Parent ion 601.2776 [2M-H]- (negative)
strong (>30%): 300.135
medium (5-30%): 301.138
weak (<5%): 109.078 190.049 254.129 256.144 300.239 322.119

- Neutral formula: C16H19N3O3
- Fragment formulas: 300.135 C16H18N3O3-; 256.144 C15H18N3O-; 254.129 C15H16N3O-
- Structure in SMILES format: CC(C)n1ccc(C(=O)Nc2cccc(CCC(=O)O)c2)n1
- Instrument: Bruker timsTOF Pro 2
- Collision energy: 40 eV
- Collision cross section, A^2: 234.4
